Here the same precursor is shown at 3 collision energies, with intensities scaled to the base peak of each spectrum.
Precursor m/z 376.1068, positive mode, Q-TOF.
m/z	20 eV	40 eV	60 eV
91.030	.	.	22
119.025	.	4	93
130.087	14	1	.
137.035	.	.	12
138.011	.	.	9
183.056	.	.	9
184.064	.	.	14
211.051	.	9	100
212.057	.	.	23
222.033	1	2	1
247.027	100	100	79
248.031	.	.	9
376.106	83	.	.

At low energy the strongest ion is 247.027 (C12H8ClN2O2+), but at high energy 211.051 (C12H7N2O2+) outgrows it.
Q: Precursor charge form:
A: [M+H]+
Q: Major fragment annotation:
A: 247.027 C12H8ClN2O2+; 211.051 C12H7N2O2+; 137.035 C6H5N2O2+; 130.087 C6H12NO2+; 119.025 C6H3N2O+; 91.030 C5H3N2+
Q: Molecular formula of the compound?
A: C18H18ClN3O4
Q: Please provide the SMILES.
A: O=C(O)C1CCN(C(=O)Nc2ccnc(Oc3ccccc3Cl)c2)CC1
